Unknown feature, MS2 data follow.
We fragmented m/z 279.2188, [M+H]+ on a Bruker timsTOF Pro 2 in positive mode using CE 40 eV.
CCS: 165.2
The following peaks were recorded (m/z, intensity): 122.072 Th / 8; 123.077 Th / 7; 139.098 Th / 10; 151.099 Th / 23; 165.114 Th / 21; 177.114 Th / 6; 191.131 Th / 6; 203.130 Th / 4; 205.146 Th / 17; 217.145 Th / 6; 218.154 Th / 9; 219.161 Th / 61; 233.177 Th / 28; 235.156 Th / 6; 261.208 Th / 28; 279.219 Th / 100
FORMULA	C15H26N4O
SMILES	CC(C)C1(CO)CCCN(c2ccnc(N(C)C)n2)C1
